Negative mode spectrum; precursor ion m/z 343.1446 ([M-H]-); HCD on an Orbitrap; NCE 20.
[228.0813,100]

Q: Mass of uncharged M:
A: 344.1518
Q: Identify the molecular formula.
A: C14H24N4O4S
Q: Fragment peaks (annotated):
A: 228.0813 C9H14N3O2S-
Q: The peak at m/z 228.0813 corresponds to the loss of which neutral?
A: C5H9NO2
Q: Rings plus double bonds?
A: 5
Q: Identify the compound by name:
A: 1-[5-(tert-butylsulfamoyl)pyridin-2-yl]-3-[(2R)-1-hydroxybutan-2-yl]urea
Q: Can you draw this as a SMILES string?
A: C(=O)(Nc1ccc(S(=O)(=O)NC(C)(C)C)cn1)NC(CC)CO
